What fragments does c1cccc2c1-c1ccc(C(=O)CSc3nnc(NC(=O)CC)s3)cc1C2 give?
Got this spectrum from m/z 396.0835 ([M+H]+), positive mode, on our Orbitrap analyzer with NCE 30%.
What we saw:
Tall [over 30%]: 173.979,193.065,230.006,340.057. Medium [5 to 30%]: 98.035,158.038,179.086,239.053,396.084. Short [up to 5%]: 57.033,70.040,102.012,126.066,202.011.
